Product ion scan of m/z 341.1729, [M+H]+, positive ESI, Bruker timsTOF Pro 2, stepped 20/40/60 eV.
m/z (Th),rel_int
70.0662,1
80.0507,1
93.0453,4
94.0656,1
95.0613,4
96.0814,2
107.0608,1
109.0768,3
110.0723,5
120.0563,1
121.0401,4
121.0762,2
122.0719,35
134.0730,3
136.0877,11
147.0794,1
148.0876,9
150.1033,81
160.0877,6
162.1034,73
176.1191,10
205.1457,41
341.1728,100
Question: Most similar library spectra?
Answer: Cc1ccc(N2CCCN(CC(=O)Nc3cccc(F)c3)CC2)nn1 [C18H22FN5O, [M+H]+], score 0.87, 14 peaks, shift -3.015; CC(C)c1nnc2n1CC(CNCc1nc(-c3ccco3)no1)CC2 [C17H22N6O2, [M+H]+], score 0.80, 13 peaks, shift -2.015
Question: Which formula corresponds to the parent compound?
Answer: C17H20N6O2
Question: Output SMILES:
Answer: Cc1ccc(N2CCCN(Cc3nc(-c4ccoc4)no3)CC2)nn1
